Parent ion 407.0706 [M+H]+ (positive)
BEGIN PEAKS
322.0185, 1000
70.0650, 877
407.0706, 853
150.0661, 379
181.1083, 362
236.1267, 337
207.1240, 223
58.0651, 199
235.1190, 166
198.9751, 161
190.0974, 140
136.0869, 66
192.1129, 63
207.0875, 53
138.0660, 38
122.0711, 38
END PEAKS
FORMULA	C17H19BrN4O3
SMILES	C1(NC(=O)Cn2cc(NC(=O)C(C)Oc3ccc(Br)cc3)cn2)CC1
INSTRUMENT	Orbitrap ID-X
COLLISION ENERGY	NCE 20%
